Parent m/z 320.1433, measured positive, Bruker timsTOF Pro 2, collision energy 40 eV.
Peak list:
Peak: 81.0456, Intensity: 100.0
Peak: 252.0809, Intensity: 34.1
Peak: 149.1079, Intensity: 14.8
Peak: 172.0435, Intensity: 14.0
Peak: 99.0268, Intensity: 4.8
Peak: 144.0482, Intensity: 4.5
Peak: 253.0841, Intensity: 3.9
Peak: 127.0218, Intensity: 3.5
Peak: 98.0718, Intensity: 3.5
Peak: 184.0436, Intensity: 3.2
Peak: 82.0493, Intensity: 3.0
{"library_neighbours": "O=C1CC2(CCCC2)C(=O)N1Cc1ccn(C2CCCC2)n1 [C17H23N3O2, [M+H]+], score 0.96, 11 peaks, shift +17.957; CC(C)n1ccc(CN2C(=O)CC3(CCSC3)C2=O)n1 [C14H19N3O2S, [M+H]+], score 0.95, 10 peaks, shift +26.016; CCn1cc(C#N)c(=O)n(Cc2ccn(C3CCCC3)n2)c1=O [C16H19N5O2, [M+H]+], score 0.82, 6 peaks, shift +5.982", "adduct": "[M+H]+", "formula": "C16H21N3O2S", "fragments": "252.0809 C11H14N3O2S+, 172.0435 C7H10NO2S+, 149.1079 C9H13N2+, 99.0268 C5H7S+, 81.0456 C4H5N2+", "smiles": "O=C1CC2(CCSC2)C(=O)N1Cc1ccn(C2CCCC2)n1"}
